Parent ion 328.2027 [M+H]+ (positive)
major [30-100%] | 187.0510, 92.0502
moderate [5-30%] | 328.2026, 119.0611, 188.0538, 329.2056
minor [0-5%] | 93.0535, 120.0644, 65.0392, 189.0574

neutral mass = 327.1947
formula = C19H25N3O2
groups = amide; pyridine; pyrrolidine; pyrimidine
smiles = Cc1ccn2c(=O)c(C(=O)N3CCCC3CC(C)(C)C)cnc2c1
instrument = Bruker timsTOF Pro 2
collision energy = stepped 20/40/60 eV
ccs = 181.2
